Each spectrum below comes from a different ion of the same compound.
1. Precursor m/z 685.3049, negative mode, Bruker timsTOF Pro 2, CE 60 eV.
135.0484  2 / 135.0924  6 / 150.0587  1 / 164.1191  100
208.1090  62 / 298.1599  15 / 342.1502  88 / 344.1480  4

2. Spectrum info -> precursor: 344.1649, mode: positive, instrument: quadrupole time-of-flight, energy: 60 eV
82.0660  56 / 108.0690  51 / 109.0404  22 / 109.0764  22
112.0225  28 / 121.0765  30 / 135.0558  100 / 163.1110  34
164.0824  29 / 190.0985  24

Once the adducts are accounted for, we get 343.1561 from 685.3049 as [2M-H]-; 343.1576 from 344.1649 as [M+H]+.
Predicted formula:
C15H25N3O4S
Annotate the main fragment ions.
from the [M+H]+ precursor, 164.0824 C8H10N3O+, 135.0558 C7H7N2O+, 121.0765 C7H9N2+, 108.0690 C6H8N2+, 82.0660 C5H8N+
Can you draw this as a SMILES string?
Cc1nc(C2CCN(S(=O)(=O)CCC(C)C)CC2)[nH]c1C(=O)O
